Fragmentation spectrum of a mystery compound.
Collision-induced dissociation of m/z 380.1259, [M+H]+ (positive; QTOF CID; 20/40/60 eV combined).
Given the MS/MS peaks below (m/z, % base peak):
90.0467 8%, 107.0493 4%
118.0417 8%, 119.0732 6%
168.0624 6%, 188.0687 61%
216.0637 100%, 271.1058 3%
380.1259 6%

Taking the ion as [M+H]+, the neutral mass is 380.1259 - 1.0073 = 379.1186 Da.
A 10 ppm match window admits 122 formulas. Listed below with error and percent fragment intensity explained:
C15H18ClF4N5 -0.2 ppm, 100%
C18H22NO6P +0.4 ppm, 100%
C14H19F2N3O7 -1.3 ppm, 100%
C15H20F3N3O3S +2.3 ppm, 100%
Fragment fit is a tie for C15H20F3N3O3S and C15H18ClF4N5. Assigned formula C15H20F3N3O3S (+2.3 ppm, RDBE 6).
With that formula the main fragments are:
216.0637 C10H9F3NO+, loss of C5H12N2O2S
188.0687 C9H9F3N+, loss of C6H12N2O3S
168.0624 C9H8F2N+, loss of C6H13FN2O3S
119.0732 C8H9N+, loss of C7H12F3N2O3S
107.0493 C7H7O+, loss of C8H14F3N3O2S
So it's C1(N(Cc2ccc(C(=O)NCC(F)(F)F)cc2)S(=O)(=O)N(C)C)CC1, which fits C15H20F3N3O3S.
